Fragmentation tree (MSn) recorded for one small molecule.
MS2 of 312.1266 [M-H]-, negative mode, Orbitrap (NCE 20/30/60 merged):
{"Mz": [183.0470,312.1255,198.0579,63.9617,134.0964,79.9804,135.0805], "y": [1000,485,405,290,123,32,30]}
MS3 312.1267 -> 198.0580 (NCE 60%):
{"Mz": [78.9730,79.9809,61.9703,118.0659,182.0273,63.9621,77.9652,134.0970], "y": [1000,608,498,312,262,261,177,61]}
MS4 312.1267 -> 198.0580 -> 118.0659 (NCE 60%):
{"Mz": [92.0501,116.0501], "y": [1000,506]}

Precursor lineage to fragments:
C15H22NO4S- -(C6H10O2)-> C9H12NO2S-
MolecularFormula:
C15H23NO4S
Tentative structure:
CCCCC(NS(=O)(=O)c1ccc(C(C)C)cc1)C(=O)O
